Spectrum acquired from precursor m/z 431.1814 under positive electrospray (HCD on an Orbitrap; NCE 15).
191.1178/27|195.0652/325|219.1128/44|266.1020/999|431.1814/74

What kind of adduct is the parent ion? [M+H]+
Elemental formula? C22H26N2O7
The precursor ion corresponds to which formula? C22H27N2O7+
How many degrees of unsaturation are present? 11
What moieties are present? carboxylic acid, amide, methoxy, benzene ring
Molecular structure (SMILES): COc1cc(C(=O)NCCC(=O)NC(Cc2ccccc2)C(=O)O)cc(OC)c1OC
